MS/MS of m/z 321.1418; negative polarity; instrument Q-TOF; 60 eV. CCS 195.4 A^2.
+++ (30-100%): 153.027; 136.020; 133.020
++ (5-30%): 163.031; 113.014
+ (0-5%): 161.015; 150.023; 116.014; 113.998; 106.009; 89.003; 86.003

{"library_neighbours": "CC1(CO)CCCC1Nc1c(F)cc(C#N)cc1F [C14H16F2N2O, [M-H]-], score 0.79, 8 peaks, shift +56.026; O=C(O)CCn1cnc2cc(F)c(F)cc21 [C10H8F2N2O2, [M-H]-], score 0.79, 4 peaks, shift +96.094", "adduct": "[M-H]-", "formula": "C17H20F2N2O2", "fragments": "153.027 C7H3F2N2-, 133.020 C7H2FN2-, 113.014 C7HN2-", "smiles": "N#Cc1cc(F)c(NCC2CCC3(CCOCC3)C2O)c(F)c1"}
